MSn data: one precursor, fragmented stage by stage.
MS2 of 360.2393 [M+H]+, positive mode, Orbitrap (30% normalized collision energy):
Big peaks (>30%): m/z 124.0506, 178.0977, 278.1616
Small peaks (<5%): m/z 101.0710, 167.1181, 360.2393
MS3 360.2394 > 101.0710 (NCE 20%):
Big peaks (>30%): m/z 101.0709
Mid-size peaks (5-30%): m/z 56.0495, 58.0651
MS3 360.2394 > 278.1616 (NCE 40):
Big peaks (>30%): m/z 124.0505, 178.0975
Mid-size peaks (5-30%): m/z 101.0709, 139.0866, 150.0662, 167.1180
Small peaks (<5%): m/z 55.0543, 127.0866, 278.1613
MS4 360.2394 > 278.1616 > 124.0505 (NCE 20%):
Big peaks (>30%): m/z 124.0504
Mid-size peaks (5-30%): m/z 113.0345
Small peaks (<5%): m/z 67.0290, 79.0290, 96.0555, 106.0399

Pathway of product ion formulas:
C19H30N5O2+ -(C15H21N3O)-> C4H9N2O+
C19H30N5O2+ -(C6H10)-> C13H20N5O2+ -(C8H14N2O)-> C5H6N3O+
Provide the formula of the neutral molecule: C19H29N5O2. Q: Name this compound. 1-{1-[6-(cyclohexyloxy)pyrazin-2-yl]piperidin-4-yl}-1,3-diazinan-2-one. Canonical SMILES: O=C1NCCCN1C1CCN(c2cncc(OC3CCCCC3)n2)CC1.
